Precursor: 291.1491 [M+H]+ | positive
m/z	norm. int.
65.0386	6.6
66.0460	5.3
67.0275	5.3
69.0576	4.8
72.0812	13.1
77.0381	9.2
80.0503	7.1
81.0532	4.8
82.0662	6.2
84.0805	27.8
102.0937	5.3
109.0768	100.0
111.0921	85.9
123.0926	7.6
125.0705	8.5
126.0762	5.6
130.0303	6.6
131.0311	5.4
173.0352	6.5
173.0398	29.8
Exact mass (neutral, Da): 290.1413. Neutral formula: C11H22N4O3S. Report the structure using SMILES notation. Cc1nn(C)c(C)c1S(=O)(=O)NC(CO)CN(C)C. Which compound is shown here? N-[1-(dimethylamino)-3-hydroxypropan-2-yl]-1,3,5-trimethyl-1H-pyrazole-4-sulfonamide. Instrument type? Bruker timsTOF Pro 2. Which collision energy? 60 eV. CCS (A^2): 164.8.
